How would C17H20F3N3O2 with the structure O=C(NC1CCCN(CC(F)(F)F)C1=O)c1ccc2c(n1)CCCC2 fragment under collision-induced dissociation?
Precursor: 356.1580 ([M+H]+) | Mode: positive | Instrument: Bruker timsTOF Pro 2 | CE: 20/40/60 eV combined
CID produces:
**intense, 30-100%** 132.081	152.069 [C6H9F3N+]	356.160 [C17H21F3N3O2+]
**moderate, 5-30%** 105.071	110.022 [C3H3F3N+]	115.055	117.058 [C5H8FNO+]	159.092 [C10H11N2+]	160.075 [C10H10NO+]	338.148 [C17H19F3N3O+]
**faint, 0-5%** 104.050	112.038 [C3H5F3N+]	130.066 [C6H9FNO+]	131.072 [C9H9N+]	150.092	180.064 [C7H9F3NO+]
